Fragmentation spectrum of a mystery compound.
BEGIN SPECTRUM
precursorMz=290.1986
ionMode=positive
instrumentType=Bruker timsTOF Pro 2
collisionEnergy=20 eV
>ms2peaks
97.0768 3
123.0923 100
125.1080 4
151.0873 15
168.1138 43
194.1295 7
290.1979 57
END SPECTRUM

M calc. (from [M+H]+): 290.1986 - 1.0073 = 289.1913 Da
Within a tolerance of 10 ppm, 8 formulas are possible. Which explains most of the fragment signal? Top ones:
C12H24FN5O2 -0.3 ppm, 87%
C13H28N3O2P -2.0 ppm, 87%
C15H23N5O +3.7 ppm, 100%
C12H27N5OS -8.0 ppm, 87%
Formula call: C15H23N5O | +3.7 ppm | RDBE 7
Interpreting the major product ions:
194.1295 C10H16N3O+, loss of C5H8N2
168.1138 C8H14N3O+, loss of C7H10N2
151.0873 C8H11N2O+, loss of C7H13N3
125.1080 C7H13N2+, loss of C8H11N3O
123.0923 C7H11N2+, loss of C8H13N3O
Substructure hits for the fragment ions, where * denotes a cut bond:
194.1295 *C(C)NC(=O)c1c(C)nn(CC)c1C
151.0873 *C(=O)c1c(C)nn(CC)c1C
Hence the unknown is CCn1nc(C)c(C(=O)NC(C)c2cnn(C)c2C)c1C, corresponding to C15H23N5O.
Alternative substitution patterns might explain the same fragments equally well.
